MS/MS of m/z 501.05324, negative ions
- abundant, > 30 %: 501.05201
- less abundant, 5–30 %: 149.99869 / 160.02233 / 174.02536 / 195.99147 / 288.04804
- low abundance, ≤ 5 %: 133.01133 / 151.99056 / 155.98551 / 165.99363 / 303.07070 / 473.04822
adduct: [M-H]-
formula: C24H15ClN6O3S
fragments: 160.02233 C9H6NS-; 155.98551 C6H3ClNO2-
smiles: O=c1c(N=Nc2ccc(Cl)c([N+](=O)[O-])c2)c(-c2ccccc2)[nH]n1-c1nc(-c2ccccc2)cs1
instrument: Orbitrap ID-X
collision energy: merged NCE 20/45/60
